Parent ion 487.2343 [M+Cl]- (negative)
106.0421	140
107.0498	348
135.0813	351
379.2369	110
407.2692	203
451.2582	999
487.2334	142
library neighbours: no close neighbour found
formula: C27H36N2O4
precursor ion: C27H36ClN2O4-
neutral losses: ClH (hydrogen chloride) to 451.2582
class: Piperidines / Phenylpiperidines
np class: Terpenoids / Diterpenoids / Abietane diterpenoids
groups: carboxylic acid, amide, aniline nitrogen, benzene ring, piperidine
smiles: CCOc1cc(CC(=O)NC(CC(C)C)c2ccccc2N2CCCCC2)ccc1C(=O)O
name: Repaglinide
reported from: Salvia regla
instrument: Orbitrap ID-X, MSn scans merged into one pseudo-MS2
collision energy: NCE 15/20/40/60 merged
